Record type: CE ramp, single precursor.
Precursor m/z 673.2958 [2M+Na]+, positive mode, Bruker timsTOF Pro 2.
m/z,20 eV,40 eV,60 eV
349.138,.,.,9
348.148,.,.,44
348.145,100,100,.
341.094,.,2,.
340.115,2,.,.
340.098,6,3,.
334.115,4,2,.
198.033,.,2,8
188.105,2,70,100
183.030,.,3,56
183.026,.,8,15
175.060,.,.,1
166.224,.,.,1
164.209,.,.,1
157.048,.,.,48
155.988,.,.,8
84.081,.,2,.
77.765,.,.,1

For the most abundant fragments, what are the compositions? 188.105 C10H15NNaO+; 183.030 C9H3N4O+; 157.048 C6H6N4Na+
Which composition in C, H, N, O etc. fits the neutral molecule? C17H19N5O2
In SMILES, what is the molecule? O=C(Nc1nc2ccccn2n1)NC(CCCO)c1ccccc1
